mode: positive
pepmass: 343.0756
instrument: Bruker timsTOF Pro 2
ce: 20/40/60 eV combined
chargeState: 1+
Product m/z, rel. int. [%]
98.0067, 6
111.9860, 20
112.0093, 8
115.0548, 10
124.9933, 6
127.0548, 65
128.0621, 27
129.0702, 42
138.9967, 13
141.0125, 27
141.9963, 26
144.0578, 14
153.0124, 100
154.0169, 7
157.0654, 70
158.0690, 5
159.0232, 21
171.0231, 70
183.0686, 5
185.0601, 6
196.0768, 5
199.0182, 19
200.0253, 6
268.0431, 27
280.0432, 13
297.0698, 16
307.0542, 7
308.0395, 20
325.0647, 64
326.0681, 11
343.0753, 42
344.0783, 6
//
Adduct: [M+H]+
Neutral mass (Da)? 342.0674
Deduce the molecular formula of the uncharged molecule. C17H14N2O4S
Please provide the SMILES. O=C(COc1cccc2ccccc12)NCc1nc(C(=O)O)cs1
Name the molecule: 2-{[2-(naphthalen-1-yloxy)acetamido]methyl}-1,3-thiazole-4-carboxylic acid
